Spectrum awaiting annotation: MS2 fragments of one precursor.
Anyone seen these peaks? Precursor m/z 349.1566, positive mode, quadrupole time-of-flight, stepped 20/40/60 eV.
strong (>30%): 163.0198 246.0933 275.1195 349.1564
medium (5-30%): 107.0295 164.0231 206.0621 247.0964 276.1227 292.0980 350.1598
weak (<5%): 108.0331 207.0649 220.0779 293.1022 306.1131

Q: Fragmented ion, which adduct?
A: [M+H]+
Q: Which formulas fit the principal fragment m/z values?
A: 275.1195 C15H16FN2O2+, 246.0933 C14H13FNO2+, 206.0621 C11H9FNO2+, 163.0198 C9H4FO2+, 107.0295 C7H4F+
Q: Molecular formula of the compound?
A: C18H21FN2O4
Q: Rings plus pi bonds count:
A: 9
Q: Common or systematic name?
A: methyl 3-[4-(5-fluoro-1-benzofuran-2-carbonyl)-2-methylpiperazin-1-yl]propanoate
Q: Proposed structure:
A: C1CN(CCC(=O)OC)C(C)CN1C(=O)c1cc2cc(F)ccc2o1
